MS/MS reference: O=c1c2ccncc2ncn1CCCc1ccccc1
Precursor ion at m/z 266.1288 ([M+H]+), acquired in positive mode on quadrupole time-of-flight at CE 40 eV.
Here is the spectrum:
strong (>30%): 148.051
medium (5-30%): 105.046 91.055
weak (<5%): 266.130 130.041 120.056 119.048 93.046 78.035
